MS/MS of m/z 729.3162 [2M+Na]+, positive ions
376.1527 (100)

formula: C21H23NO4
fragments: 376.1527 C21H23NNaO4+
instrument: Bruker timsTOF Pro 2
collision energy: 20 eV
ccs: 252.3
